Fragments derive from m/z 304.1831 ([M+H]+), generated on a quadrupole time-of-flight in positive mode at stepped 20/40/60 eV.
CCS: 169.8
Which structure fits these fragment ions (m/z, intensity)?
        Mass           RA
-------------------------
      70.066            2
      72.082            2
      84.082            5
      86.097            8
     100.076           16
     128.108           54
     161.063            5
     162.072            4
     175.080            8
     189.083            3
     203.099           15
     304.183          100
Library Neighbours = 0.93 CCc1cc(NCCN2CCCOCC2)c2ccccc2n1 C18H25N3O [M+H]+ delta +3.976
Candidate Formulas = C9H24ClF2N7 (+2.8 ppm), C17H22FN3O (+3.7 ppm), C14H26FN3OS (-7.4 ppm); 17 CHNOPSFCl formulas within 10 ppm
Formula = C17H22FN3O
Fragments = 203.099 C12H12FN2+, 162.072 C10H9FN+, 161.063 C10H8FN+, 128.108 C7H14NO+, 100.076 C5H10NO+, 86.097 C5H12N+, 84.082 C5H10N+
Smiles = Cc1cc(NCCN2CCCOCC2)c2cc(F)ccc2n1
